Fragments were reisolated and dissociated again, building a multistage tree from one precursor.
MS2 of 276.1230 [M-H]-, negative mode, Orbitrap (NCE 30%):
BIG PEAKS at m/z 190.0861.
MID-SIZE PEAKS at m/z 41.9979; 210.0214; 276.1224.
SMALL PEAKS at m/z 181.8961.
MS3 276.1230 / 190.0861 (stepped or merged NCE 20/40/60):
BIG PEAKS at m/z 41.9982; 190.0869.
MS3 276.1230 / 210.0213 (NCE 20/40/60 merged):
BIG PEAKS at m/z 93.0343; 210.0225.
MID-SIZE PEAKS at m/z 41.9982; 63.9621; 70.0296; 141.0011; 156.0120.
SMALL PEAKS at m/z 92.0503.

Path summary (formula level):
C15H18NO4-, minus C4H6O2 gives C11H12NO2-
{"formula": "C15H19NO4", "smiles": "c1c(C(=O)NCC(C)C(=O)O)cccc1C1CCOC1"}
